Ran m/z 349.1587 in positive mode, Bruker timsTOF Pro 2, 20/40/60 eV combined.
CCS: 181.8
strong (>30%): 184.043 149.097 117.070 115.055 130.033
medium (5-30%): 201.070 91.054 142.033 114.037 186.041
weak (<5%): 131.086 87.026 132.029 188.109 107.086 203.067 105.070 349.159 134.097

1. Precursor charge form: [M+H]+
2. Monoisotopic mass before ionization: 348.1508
3. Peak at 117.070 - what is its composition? C9H9+
4. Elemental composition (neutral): C18H24N2O3S
5. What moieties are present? amide, methoxy, benzene ring, thiazole
6. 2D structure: COCC(C)(NC(=O)CCn1c(C)c(C)sc1=O)c1ccccc1
